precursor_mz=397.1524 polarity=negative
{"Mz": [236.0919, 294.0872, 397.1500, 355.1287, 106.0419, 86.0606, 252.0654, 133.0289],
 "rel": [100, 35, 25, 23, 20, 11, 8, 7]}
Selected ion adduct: [M-H]-. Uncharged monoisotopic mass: 398.1590. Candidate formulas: C20H22N4O5 (+1.6 ppm), C16H30O9S (-3.5 ppm), C16H26F3N2O4P (+3.6 ppm); 58 CHNOPSFCl formulas within 5 ppm. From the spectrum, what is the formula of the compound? C20H22N4O5. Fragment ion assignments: 294.0872 C16H12N3O3-; 236.0919 C12H14NO4-; 133.0289 C8H5O2-; 86.0606 C4H8NO-. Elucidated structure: NC(N)=Nc1ccc(C(=O)Oc2ccc(CC(=O)OCC(=O)N(C)C)cc2)cc1. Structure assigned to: Camostat Mesilate. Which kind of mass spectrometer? Orbitrap ID-X. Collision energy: stepped or merged NCE 20/30/60.
